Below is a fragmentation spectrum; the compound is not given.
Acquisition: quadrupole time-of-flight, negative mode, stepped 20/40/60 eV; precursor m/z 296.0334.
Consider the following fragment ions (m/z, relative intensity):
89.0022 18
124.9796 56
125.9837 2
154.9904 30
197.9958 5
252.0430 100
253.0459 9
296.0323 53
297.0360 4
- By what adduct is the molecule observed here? [M-H]-
- Suggest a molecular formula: C13H12ClNO5
- In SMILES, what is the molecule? O=C(O)C1CCN(C(=O)c2cc(Cl)c3c(c2)OCO3)C1
